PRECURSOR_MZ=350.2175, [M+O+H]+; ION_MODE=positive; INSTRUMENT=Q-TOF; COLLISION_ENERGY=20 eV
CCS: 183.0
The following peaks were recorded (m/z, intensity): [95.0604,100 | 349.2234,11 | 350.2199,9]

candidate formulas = C16H31NO6 (+0.5 ppm), C12H28ClN9 (-0.9 ppm), C17H27N5O2 (-3.5 ppm), C15H32N3O3P (-8.5 ppm), C12H27N7O4 (+8.6 ppm); 12 CHNOPSFCl formulas within 10 ppm
formula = C17H27N5O2
smiles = CNC(=O)C1(C(=O)N2CCCN(Cc3cnn(C)c3)CC2)CCC1
